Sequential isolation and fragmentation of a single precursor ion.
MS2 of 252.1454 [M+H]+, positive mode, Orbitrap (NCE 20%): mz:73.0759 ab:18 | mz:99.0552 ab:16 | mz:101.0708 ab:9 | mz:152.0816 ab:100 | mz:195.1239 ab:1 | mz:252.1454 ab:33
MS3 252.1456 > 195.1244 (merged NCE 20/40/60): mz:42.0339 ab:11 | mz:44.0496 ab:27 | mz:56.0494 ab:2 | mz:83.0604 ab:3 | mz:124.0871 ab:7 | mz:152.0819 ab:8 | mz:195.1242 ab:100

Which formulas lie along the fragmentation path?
C11H18N5O2+ -(C2H3NO)-> C9H15N4O+
formula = C11H17N5O2
smiles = CCc1nn(C)cc1NC(=O)N1CCNC(=O)C1
